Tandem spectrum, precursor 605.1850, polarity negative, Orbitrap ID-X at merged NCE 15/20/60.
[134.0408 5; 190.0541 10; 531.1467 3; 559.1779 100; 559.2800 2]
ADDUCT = [M+HCOO]-
FORMULA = C30H26F2N4O5
FRAGMENTS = 559.1779 C30H25F2N4O5-
CLASS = Anilides
SMILES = CCOc1cn(-c2ccc(F)cc2C)nc1C(=O)Nc1ccc(Oc2ccnc3cc(OC)c(OC)cc23)c(F)c1
